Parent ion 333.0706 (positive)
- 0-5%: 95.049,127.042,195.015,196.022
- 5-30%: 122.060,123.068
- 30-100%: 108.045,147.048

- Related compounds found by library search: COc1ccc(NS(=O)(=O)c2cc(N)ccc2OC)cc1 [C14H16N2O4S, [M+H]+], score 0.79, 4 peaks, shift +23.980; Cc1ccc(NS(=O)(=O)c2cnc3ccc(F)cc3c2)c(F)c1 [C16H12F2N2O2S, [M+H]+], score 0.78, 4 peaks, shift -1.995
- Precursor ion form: [M+H]+
- Possible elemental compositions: C10H21ClN2O4S2 (+0.6 ppm), C16H13FN2O3S (+0.7 ppm), C11H20Cl2FN2O2P (+2.9 ppm), C11H17ClN6S2 (-3.4 ppm), C18H14ClFO3 (+5.3 ppm); 99 CHNOPSFCl formulas within 10 ppm
- What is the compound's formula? C16H13FN2O3S
- Ion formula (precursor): C16H14FN2O3S+
- Annotated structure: COc1ccc(NS(=O)(=O)c2ccc(F)c3ncccc23)cc1
- State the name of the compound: 8-fluoro-N-(4-methoxyphenyl)quinoline-5-sulfonamide
- Which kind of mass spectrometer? Bruker timsTOF Pro 2
- Collision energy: 40 eV
- CCS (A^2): 169.4
